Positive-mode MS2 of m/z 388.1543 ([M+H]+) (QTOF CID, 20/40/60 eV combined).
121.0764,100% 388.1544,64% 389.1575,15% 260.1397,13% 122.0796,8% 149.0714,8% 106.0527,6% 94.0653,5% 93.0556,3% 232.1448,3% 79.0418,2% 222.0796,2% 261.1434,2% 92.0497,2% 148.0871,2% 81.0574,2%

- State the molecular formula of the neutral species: C19H22ClN5O2
- What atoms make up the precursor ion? C19H23ClN5O2+
- Functional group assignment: amide; pyridine; piperidine; aryl chloride
- Enter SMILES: Clc1ccc(NC(=O)C2CCCN(C(=O)c3cc(N(C)C)ccn3)C2)nc1
